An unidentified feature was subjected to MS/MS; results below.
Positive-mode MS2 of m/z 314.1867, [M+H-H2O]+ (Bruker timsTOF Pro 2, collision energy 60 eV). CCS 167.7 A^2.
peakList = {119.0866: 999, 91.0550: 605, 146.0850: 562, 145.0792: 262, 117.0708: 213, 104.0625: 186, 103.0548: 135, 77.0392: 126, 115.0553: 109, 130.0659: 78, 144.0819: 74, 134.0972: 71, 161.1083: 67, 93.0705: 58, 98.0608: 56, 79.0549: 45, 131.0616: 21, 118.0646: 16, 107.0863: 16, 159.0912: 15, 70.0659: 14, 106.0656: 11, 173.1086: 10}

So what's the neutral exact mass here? 331.1896. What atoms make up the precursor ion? C18H24N3O2+. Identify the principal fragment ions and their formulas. 146.0850 C9H10N2+, 119.0866 C9H11+, 117.0708 C9H9+, 104.0625 C8H8+, 91.0550 C7H7+. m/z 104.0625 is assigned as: C8H8+. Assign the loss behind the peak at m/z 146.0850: C9H14NO2. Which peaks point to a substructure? 91.0550 = benzyl/tropylium, 77.0392 = phenyl. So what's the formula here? C18H25N3O3. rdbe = 8. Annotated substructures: carboxylic acid; amide; secondary amine; tertiary amine; benzene ring. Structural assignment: CCN(CC(=O)O)C1CC(NC(=O)C2Cc3ccccc3CN2)C1. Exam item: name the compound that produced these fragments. 2-{ethyl[3-(1,2,3,4-tetrahydroisoquinoline-3-amido)cyclobutyl]amino}acetic acid.
